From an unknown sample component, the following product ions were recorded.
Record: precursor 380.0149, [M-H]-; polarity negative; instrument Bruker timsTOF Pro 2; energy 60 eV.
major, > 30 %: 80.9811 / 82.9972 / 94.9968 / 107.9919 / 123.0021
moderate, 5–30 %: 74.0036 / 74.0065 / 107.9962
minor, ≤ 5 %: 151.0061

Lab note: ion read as [M-H]-, so M = 380.0149 + 1.0073 = 381.0222 Da.
Mass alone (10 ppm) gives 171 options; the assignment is C15H13Cl2N5OS, error +1.0 ppm, RDBE 11.
Explained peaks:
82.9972 C4H3S-, loss of C11H9Cl2N5O
80.9811 C4HS-, loss of C11H11Cl2N5O
Possible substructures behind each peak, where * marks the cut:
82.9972 *c1cccs1
80.9811 *c1cccs1
We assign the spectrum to N-[2-(2,4-dichlorophenyl)ethyl]-2-[5-(thiophen-2-yl)-2H-1,2,3,4-tetrazol-2-yl]acetamide, formula C15H13Cl2N5OS, SMILES c1(Cl)ccc(CCNC(=O)Cn2nnc(-c3cccs3)n2)c(Cl)c1.
